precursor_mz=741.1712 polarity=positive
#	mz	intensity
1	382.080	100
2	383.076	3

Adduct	[2M+Na]+
Neutral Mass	359.0915
Formula	C15H16F3N3O2S
Instrument	Bruker timsTOF Pro 2
Collision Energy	20/40/60 eV combined
Ccs	248.1
